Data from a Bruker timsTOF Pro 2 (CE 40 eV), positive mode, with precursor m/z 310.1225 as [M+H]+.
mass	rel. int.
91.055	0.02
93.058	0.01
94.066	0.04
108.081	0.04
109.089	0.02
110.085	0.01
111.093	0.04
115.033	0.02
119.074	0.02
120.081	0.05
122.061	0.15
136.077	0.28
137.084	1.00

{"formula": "C14H19N3O3S", "fragments": "137.084 C8H11NO+, 136.077 C8H10NO+, 122.061 C7H8NO+, 120.081 C8H10N+, 108.081 C7H10N+", "smiles": "CCn1cc(S(=O)(=O)Nc2ccc(C)c(O)c2C)nc1C"}
